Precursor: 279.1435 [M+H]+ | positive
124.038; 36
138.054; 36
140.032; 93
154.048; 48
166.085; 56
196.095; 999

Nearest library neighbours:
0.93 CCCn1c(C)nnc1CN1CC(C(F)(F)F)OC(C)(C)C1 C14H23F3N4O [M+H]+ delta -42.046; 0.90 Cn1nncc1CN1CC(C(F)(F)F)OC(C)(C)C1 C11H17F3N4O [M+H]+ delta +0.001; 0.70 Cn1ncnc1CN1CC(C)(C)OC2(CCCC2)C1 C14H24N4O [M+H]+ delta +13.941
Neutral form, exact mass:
278.1354
Q: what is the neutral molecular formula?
C11H17F3N4O
Annotate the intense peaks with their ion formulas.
196.095 C8H13F3NO+, 166.085 C7H11F3N+, 154.048 C5H7F3NO+, 140.032 C4H5F3NO+, 138.054 C5H7F3N+, 124.038 C4H5F3N+
In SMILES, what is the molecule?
Cn1cnnc1CN1CC(C(F)(F)F)OC(C)(C)C1
Structure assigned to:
2,2-dimethyl-4-[(4-methyl-4H-1,2,4-triazol-3-yl)methyl]-6-(trifluoromethyl)morpholine
Which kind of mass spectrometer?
Bruker timsTOF Pro 2
CE:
40 eV
Collision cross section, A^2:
162.8
